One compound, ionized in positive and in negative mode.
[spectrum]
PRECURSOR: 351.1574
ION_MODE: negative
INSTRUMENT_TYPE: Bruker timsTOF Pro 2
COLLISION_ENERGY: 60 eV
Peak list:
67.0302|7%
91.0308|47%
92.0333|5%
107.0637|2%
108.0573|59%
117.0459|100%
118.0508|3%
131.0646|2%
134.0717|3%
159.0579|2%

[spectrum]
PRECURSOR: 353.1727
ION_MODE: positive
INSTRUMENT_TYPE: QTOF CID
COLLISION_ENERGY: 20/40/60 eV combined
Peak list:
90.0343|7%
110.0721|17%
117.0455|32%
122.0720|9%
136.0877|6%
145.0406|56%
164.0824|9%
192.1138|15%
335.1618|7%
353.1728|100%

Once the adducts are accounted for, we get 352.1647 from 351.1574 as [M-H]-; 352.1654 from 353.1727 as [M+H]+.
formula: C18H20N6O2
fragments: from the [M-H]- precursor, 117.0459 C7H5N2-, 108.0573 C5H6N3-, 91.0308 C5H3N2-
smiles: Cc1nccc(NC2COCCC2NC(=O)c2ccn3cncc3c2)n1
